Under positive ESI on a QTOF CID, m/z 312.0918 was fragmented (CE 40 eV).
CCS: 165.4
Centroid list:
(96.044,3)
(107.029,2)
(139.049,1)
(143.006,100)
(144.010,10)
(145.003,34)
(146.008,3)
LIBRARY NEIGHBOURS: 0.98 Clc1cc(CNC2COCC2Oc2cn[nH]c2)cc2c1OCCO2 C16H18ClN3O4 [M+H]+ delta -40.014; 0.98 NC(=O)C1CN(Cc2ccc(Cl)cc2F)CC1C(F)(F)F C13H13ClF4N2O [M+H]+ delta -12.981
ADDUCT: [M+H]+
NEUTRAL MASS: 311.0837
FORMULA: C14H15ClFN3O2
PRECURSOR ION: C14H16ClFN3O2+
FRAGMENTS: 143.006 C7H5ClF+
SMILES: Cc1cc(CNC(=O)N(C)Cc2c(F)cccc2Cl)on1
